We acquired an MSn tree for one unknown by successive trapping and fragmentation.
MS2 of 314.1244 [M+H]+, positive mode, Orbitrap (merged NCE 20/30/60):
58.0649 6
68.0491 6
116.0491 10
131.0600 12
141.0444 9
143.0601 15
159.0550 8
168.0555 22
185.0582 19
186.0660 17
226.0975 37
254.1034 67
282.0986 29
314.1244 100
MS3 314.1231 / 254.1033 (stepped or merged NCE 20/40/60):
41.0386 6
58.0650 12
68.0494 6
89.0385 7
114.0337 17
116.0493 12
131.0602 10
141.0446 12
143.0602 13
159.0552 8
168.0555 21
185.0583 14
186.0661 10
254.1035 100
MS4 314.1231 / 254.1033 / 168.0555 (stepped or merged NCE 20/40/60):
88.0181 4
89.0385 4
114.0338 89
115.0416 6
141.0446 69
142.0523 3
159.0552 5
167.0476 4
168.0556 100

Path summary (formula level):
C15H16N5O3+, minus C2H4O2 gives C13H12N5O+
{"formula": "C15H15N5O3", "smiles": "CCC(C(=O)OC)n1cnc2c(nnn2-c2ccccc2)c1=O"}
